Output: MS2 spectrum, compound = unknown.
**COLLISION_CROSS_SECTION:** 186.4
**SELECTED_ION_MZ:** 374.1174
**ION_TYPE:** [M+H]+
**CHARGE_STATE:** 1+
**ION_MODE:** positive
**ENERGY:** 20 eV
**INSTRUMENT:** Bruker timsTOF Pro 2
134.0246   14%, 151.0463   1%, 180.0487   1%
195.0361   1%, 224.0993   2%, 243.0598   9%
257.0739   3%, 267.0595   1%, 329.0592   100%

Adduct [M+H]+ -> M = 374.1174 - 1.0073 = 373.1101 Da
Of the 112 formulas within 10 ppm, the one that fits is C18H19N3O4S (+1.3 ppm, RDBE 11).
Which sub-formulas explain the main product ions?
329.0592 C16H13N2O4S+, loss of dimethylamine or ethylamine (C2H7N)
243.0598 C13H11N2OS+, loss of C5H9NO3
134.0246 C7H4NO2+, loss of C11H16N2O2S
Explained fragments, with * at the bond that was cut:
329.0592 *C(=O)c1c(NC(=O)c2ccccc2[N+](=O)[O-])sc2c1CCCC2
134.0246 *C(=O)c1ccccc1[N+](*)=O
In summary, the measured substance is CCNC(=O)c1c(NC(=O)c2ccccc2[N+](=O)[O-])sc2c1CCCC2, of composition C18H19N3O4S.
